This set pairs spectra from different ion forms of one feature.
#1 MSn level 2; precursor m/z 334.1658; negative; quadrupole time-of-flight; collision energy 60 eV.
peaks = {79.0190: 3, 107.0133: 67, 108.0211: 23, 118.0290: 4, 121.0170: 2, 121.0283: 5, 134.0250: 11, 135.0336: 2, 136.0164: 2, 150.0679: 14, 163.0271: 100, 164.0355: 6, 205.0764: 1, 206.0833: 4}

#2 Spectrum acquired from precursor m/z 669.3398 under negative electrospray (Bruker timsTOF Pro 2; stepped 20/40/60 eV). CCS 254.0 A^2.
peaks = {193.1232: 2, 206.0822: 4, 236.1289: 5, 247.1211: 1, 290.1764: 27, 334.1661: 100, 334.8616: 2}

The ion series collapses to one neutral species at 335.1731 from 334.1658 as [M-H]-, 335.1735 from 669.3398 as [2M-H]-.
- Empirical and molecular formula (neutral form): C18H25NO5
- Exercise: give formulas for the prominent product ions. from the [2M-H]- precursor, 334.1661 C18H24NO5-, 290.1764 C17H24NO3-, 236.1289 C13H18NO3-, 206.0822 C11H12NO3-
- Give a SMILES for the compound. CCCOc1ccc(C(=O)N2CCC(C(=O)O)C2)cc1OCCC
- Library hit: 1-(3,4-dipropoxybenzoyl)pyrrolidine-3-carboxylic acid
